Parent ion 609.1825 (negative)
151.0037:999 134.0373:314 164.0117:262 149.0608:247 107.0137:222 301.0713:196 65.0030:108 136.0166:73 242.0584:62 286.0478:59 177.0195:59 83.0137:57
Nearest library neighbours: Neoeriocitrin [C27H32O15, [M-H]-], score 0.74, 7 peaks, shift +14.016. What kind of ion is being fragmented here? [M-H]-. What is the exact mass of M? 610.1898. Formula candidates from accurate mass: C28H34O15 (0.0 ppm), C29H29F3N8S2 (-1.8 ppm), C26H40Cl2N2O8S (+2.5 ppm), C24H33ClF6N2O7 (+2.8 ppm); 443 CHNOPSFCl formulas within 5 ppm. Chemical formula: C28H34O15. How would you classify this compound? Phenylpropanoids and polyketides > Flavonoids > Flavonoid glycosides. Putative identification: 7-[(2-O-alpha-L-Rhamnopyranosyl-beta-D-glucopyranosyl)oxy]-4',5-dihydroxy-3'-methoxyflavanone. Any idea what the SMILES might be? COc1cc(C2CC(=O)c3c(O)cc(OC4OC(CO)C(O)C(O)C4OC4OC(C)C(O)C(O)C4O)cc3O2)ccc1O. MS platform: Orbitrap ID-X. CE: 60% (normalized).
